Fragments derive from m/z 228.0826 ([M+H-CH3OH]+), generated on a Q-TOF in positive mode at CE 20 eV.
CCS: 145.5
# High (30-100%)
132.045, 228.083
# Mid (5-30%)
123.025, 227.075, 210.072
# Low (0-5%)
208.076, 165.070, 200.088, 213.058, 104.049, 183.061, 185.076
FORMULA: C15H14FNO2
FRAGMENTS: 227.075 C14H10FNO+; 210.072 C14H9FN+; 132.045 C8H6NO+; 123.025 C7H4FO+
NEUTRAL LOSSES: H2O (water) to 210.072
RDBE: 9
SMILES: c1(NC(=O)c2ccc(F)cc2)cccc(COC)c1
